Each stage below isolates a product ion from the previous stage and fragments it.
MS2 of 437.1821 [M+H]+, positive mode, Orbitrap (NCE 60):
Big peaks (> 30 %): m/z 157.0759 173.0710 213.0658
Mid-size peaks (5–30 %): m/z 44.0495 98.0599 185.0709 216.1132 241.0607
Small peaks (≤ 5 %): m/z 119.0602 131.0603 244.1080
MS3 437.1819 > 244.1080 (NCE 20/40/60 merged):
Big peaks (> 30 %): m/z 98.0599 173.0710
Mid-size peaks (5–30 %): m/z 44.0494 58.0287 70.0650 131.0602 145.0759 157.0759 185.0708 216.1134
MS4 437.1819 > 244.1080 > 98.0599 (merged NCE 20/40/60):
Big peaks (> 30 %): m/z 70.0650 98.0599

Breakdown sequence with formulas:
C23H25N4O5+ -(C10H11NO3)-> C13H14N3O2+
Formula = C23H24N4O5
Smiles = CCOC(=O)c1cccc(NC(=O)Cn2c(=O)c(CCC(=O)NC)nc3ccccc32)c1
Name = ETHYL 3-(2-{3-[2-(METHYLCARBAMOYL)ETHYL]-2-OXO-1,2-DIHYDROQUINOXALIN-1-YL}ACETAMIDO)BENZOATE
